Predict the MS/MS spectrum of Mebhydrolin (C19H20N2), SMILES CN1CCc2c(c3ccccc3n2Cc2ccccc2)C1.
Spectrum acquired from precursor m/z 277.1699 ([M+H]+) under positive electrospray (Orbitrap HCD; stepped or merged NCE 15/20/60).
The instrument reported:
DOMINANT: 91.054, 234.127 | INTERMEDIATE: 44.049, 277.170
